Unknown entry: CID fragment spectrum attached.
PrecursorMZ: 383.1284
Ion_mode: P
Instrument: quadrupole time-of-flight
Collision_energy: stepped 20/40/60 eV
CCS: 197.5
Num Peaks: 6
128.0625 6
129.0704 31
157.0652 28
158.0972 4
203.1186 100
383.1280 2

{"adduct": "[M+H]+", "fragments": "203.1186 C12H15N2O+, 158.0972 C11H12N+, 157.0652 C11H9O+, 129.0704 C10H9+, 128.0625 C10H8+", "formula": "C20H19ClN4O2", "smiles": "NC(=O)Cc1cccc2c1CCN(Cc1nc(-c3cccc(Cl)c3)no1)C2"}
